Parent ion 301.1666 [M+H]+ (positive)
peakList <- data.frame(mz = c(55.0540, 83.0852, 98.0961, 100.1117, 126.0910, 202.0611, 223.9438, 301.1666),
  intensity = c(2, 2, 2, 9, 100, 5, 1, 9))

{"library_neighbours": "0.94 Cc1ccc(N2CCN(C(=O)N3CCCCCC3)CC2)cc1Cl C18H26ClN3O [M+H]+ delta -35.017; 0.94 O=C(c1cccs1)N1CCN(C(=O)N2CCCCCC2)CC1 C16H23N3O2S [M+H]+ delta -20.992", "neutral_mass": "300.1586", "formula": "C16H20N4O2", "precursor_ion": "C16H21N4O2+", "groups": "urea; benzene ring", "smiles": "Cc1nc(-c2ccccc2NC(=O)N2CCCCCC2)no1", "instrument": "Orbitrap ID-X", "collision_energy": "NCE 15%"}
